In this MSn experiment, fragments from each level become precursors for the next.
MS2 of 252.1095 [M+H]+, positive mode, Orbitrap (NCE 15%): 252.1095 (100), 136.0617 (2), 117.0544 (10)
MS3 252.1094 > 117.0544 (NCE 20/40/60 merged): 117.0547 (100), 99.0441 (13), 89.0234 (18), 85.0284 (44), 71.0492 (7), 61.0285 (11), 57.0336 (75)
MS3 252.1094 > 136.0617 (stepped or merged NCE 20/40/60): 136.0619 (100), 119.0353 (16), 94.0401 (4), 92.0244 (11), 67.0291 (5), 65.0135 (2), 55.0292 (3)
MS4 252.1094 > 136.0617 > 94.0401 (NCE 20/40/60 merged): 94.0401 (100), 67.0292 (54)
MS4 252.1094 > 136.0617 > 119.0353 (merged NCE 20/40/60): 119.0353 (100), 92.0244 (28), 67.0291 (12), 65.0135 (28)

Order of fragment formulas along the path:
C10H14N5O3+ -(C5H5N5)-> C5H9O3+
C10H14N5O3+ -(C5H8O3)-> C5H6N5+ -(CH2N2)-> C4H4N3+
C10H14N5O3+ -(C5H8O3)-> C5H6N5+ -(H3N)-> C5H3N4+
What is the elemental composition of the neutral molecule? C10H13N5O3
Classification: Organoheterocyclic compounds > Imidazopyrimidines > Purines and purine derivatives
Structural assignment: COC(=O)C(O)CCn1cnc2c(N)ncnc21
